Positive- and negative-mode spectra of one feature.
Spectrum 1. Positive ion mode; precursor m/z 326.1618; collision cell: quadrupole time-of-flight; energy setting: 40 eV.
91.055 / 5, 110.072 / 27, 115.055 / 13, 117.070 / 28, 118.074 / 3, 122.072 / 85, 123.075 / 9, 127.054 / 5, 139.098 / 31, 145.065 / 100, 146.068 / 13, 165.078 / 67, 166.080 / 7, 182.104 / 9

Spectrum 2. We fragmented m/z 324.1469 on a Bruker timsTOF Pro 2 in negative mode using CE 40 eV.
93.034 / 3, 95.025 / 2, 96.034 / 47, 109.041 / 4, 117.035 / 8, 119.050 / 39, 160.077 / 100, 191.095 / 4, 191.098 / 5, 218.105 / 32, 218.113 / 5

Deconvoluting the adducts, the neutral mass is 325.1545 from 326.1618 as [M+H]+, 325.1542 from 324.1469 as [M-H]-.
- Which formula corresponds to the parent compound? C17H19N5O2
- Major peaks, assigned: from the [M-H]- precursor, 191.095 C9H11N4O-, 160.077 C10H10NO-, 119.050 C8H7O-, 117.035 C8H5O-
- Identify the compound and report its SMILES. CC(NC(=O)NCc1nnc2n1CCC2)c1cc2ccccc2o1
- Best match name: 1-[1-(1-benzofuran-2-yl)ethyl]-3-({5H,6H,7H-pyrrolo[2,1-c][1,2,4]triazol-3-yl}methyl)urea
